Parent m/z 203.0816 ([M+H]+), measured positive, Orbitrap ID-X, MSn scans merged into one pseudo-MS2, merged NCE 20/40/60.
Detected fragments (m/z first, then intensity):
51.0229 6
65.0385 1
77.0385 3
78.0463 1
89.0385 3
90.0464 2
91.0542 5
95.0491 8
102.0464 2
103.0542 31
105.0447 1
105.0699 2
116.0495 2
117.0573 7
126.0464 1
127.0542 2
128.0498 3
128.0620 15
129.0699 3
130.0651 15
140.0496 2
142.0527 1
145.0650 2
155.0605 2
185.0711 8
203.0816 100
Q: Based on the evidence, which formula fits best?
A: C11H10N2O2
Q: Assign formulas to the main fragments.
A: 185.0711 C11H9N2O+; 91.0542 C7H7+
Q: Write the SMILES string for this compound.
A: Cc1ccccc1-c1cc(C(=O)O)[nH]n1
